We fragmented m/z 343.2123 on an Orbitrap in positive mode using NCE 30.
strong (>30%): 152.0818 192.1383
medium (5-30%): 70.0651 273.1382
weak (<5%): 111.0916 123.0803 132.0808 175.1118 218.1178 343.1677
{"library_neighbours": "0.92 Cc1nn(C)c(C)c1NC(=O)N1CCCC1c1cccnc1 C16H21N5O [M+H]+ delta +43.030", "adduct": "[M+H]+", "neutral_mass": "342.2056", "formula": "C19H26N4O2", "fragments": "192.1383 C12H18NO+; 152.0818 C7H10N3O+; 70.0651 C4H8N+", "smiles": "CCc1cc(NC(=O)N2CCCC2Cc2cccc(OC)c2)n(C)n1"}
